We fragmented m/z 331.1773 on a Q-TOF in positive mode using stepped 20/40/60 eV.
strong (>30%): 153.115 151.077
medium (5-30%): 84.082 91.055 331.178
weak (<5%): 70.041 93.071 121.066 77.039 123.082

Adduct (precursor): [M+H]+
Give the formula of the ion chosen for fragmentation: C17H23N4O3+
Ion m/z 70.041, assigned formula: C2H4N3+
Class-specific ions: 91.055 = benzyl/tropylium, 84.082 = tetrahydropyridinium (piperidine type), 77.039 = phenyl
Deduce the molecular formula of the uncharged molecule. C17H22N4O3
Annotation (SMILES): COc1cccc(OC)c1CC(=O)N1CCCCC1c1nc[nH]n1
Compound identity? 2-(2,6-dimethoxyphenyl)-1-[2-(1H-1,2,4-triazol-3-yl)piperidin-1-yl]ethan-1-one
